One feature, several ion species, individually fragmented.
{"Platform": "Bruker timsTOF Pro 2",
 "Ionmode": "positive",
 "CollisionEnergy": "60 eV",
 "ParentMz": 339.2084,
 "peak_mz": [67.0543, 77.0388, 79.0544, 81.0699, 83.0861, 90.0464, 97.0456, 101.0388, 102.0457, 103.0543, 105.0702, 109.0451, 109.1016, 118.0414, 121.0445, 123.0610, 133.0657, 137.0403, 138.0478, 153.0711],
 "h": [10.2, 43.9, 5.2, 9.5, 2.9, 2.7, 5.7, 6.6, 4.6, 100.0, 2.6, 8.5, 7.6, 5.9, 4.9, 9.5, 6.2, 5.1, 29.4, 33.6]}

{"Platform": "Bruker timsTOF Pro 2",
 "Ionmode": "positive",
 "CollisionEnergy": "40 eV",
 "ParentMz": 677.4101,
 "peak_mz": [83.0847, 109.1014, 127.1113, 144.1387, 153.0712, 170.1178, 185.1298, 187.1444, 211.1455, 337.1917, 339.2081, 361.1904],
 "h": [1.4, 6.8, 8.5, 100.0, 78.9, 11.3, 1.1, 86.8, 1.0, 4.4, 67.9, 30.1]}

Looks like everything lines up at 338.2011 from 339.2084 as [M+H]+, 338.2014 from 677.4101 as [2M+H]+ neutral.
What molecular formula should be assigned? C18H27FN2O3
Label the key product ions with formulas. from the [M+H]+ precursor, 153.0711 C9H10FO+, 138.0478 C8H7FO+, 103.0543 C8H7+, 77.0388 C6H5+, 67.0543 C5H7+
Structure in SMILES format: COc1cccc(F)c1C(C)NC(=O)NCC1CCOC1C(C)C
